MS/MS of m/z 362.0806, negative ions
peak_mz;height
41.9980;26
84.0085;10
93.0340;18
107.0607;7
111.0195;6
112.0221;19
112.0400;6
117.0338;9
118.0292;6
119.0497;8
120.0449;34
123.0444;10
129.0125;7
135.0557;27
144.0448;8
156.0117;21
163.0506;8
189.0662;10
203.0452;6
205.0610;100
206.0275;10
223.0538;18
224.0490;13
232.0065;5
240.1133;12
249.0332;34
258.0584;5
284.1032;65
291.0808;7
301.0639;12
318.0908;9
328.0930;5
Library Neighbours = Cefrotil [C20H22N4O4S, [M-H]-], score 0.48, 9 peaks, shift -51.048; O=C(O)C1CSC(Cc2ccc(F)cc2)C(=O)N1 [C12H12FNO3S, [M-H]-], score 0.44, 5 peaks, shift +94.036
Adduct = [M-H]-
Formula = C16H17N3O5S
Fragments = 284.1032 C15H14N3O3-; 249.0332 C11H9N2O3S-; 205.0610 C10H9N2O3-; 135.0557 C7H7N2O-; 120.0449 C7H6NO-
Class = Organoheterocyclic compounds > Lactams > Beta lactams
Smiles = CC1=C(C(=O)O)N2C(=O)C(NC(=O)C(N)c3ccc(O)cc3)C2SC1
Name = cefadroxil
Instrument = Orbitrap ID-X
Collision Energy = NCE 15/20/60 merged
